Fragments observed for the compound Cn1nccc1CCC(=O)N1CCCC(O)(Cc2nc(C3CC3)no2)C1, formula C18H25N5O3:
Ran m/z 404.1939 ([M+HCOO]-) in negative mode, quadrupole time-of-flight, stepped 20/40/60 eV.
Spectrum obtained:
108.045 = 235 = C6H6NO-
135.056 = 30 = C7H7N2O-
152.083 = 42 = C7H10N3O-
234.125 = 54 = C12H16N3O2-
340.177 = 999 = C18H22N5O2-
341.168 = 23
